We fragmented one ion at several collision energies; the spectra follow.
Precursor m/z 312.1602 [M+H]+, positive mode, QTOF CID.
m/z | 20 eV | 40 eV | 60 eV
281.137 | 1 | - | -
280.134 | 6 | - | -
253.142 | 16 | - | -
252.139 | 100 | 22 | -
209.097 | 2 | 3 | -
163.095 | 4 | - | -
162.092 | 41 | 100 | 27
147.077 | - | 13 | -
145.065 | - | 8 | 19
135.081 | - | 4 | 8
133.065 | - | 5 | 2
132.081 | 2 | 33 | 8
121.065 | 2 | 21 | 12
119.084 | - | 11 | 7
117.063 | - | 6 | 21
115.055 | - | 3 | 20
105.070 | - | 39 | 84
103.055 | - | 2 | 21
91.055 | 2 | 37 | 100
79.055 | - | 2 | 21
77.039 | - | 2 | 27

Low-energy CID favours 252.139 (C17H18NO+), whereas high-energy CID favours 91.055 (C7H7+).
Question: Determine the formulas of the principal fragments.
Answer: 252.139 C17H18NO+, 162.092 C10H12NO+, 145.065 C10H9O+, 132.081 C9H10N+, 121.065 C8H9O+, 119.084 C9H11+, 115.055 C9H7+, 105.070 C8H9+
Question: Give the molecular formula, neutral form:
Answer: C19H21NO3
Question: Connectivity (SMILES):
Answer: COC(C(=O)N1CCOc2ccc(C)cc2C1)c1ccccc1
Question: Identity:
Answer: 2-methoxy-1-(7-methyl-2,3,4,5-tetrahydro-1,4-benzoxazepin-4-yl)-2-phenylethan-1-one
